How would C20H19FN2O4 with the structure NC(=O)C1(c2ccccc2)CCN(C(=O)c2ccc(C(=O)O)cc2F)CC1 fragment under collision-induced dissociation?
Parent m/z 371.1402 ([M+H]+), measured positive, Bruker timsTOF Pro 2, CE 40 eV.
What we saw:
faint [<5%] at m/z 326.1207 [C19H17FNO3+] / 131.0862.
moderate [5-30%] at m/z 196.0409 [C9H7FNO3+] / 143.0859 [C11H11+] / 128.0625 [C10H8+].
intense [>30%] at m/z 167.0143 [C8H4FO3+].
Collision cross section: 188.1
